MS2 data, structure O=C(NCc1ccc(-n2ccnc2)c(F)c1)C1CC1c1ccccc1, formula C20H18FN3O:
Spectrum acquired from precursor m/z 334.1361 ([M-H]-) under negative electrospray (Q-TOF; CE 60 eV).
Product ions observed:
90.0345/113 90.0370/40 91.0305/330 91.0335/107 115.0295/105 115.0339/28 141.0458/999 [C9H5N2-] 161.0513/244 [C9H6FN2-]
